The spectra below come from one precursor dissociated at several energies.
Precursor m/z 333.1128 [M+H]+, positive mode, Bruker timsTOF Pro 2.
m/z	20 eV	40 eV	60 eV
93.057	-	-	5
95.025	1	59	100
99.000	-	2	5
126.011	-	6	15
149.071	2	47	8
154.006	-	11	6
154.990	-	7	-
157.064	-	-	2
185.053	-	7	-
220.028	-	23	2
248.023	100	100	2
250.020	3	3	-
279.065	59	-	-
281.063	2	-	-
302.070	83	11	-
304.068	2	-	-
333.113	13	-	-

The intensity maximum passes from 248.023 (C11H7ClN3O2+) at low energy to 95.025 (C4H3N2O+) at high energy.
1. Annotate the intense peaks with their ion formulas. 302.070 C15H13ClN3O2+, 279.065 C12H12ClN4O2+, 248.023 C11H7ClN3O2+, 220.028 C10H7ClN3O+, 154.006 C7H5ClNO+, 149.071 C8H9N2O+, 126.011 C6H5ClN+, 95.025 C4H3N2O+
2. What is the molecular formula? C16H17ClN4O2
3. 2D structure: CNC(=O)c1cc(NC(=O)c2cnn(CC3CC3)c2)ccc1Cl
